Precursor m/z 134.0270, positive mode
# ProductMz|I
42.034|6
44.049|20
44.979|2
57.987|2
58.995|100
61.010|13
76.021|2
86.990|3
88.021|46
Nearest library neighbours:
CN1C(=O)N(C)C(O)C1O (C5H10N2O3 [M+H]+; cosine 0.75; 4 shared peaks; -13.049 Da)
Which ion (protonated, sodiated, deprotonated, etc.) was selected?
[M+H]+
Which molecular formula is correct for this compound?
C4H7NO2S
Losses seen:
CH2O2 (formic acid (or H2O + CO)) to 88.021, C2H5NO2 (glycine) to 58.995
Name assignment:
Timonacic
In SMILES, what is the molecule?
O=C(O)C1CSCN1
MS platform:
Orbitrap ID-X
Collision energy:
NCE 60
